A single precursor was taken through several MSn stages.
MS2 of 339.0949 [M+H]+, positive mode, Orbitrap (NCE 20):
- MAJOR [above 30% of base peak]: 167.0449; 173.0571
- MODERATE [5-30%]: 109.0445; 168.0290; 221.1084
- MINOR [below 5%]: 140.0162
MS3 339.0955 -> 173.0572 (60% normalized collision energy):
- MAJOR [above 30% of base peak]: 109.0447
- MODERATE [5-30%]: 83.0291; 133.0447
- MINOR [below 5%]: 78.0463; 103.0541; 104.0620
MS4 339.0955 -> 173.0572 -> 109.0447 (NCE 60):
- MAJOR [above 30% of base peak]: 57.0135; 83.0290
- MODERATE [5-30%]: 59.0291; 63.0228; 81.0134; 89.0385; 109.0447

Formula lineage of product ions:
C16H14F3N2O3+ -(C7H6N2O3)-> C9H8F3+
- Formula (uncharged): C16H13F3N2O3
- Annotated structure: O=C(O)c1ccc(C(=O)NC(CC(F)(F)F)c2ccccc2)nc1
